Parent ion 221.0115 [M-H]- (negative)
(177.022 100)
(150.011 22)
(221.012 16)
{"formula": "C10H7ClN2O2", "fragments": "177.022 C9H6ClN2-", "neutral_losses": "CO2 (carbon dioxide) to 177.022", "smiles": "O=C(O)c1cnn(-c2ccc(Cl)cc2)c1", "instrument": "Orbitrap ID-X", "collision_energy": "15% (normalized)"}
